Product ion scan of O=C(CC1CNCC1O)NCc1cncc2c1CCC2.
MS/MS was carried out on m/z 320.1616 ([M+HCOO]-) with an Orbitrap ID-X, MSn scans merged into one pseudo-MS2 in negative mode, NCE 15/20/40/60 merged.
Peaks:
274.156, 1000 "C15H20N3O2-"
143.083, 994 "C6H11N2O2-"
44.998, 848
41.998, 357 "CNO-"
125.072, 302 "C6H9N2O-"
123.056, 85 "C6H7N2O-"
58.030, 65 "C2H4NO-"
141.067, 43 "C6H9N2O2-"
256.146, 41 "C15H18N3O-"
82.030, 35 "C4H4NO-"
66.035, 33 "C4H4N-"
